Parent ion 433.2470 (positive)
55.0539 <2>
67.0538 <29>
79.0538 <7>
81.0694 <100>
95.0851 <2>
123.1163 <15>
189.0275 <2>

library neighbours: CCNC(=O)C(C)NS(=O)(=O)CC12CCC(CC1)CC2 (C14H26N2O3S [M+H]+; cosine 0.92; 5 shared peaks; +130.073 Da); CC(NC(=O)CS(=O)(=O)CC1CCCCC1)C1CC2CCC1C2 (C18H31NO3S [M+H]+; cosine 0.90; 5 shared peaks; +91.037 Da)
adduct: [M+H]+
formula: C22H32F4N2O2
precursor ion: C22H33F4N2O2+
rdbe: 6
smiles: C12CCC(C1)C(C(C)NC(=O)C(F)(F)C(F)(F)C(=O)NC(C)C1CC3CCC1C3)C2
instrument: Orbitrap ID-X
collision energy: 60% (normalized)
